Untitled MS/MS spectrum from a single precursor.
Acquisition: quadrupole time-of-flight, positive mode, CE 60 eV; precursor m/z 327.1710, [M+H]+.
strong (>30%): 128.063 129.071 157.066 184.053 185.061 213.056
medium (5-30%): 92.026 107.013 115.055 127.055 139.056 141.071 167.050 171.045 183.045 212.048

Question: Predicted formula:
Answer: C19H22N2O3
Question: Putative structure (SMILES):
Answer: N1(C(=O)c2ccccc2Oc2ccccc2OCC)CCC(N)C1
Question: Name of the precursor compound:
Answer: 1-[2-(2-ethoxyphenoxy)benzoyl]pyrrolidin-3-amine
